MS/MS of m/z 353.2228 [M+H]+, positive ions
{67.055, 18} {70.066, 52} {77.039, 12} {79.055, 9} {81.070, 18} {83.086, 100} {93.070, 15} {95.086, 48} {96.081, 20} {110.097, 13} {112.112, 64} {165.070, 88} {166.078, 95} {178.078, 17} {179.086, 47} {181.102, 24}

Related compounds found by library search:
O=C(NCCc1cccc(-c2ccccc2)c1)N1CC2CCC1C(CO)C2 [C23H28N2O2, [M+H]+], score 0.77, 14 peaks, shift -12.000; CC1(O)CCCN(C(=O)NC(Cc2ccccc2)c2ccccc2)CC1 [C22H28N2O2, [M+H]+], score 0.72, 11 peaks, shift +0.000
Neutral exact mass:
352.2151
Formula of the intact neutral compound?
C22H28N2O2
Annotate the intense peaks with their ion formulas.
166.078 C13H10+; 165.070 C13H9+; 83.086 C6H11+
How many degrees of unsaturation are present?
10
Structure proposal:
C(=O)(NCCc1cccc(-c2ccccc2)c1)N1CCCC(C)(O)CC1
MS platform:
Bruker timsTOF Pro 2
CE:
60 eV
CCS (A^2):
179.3
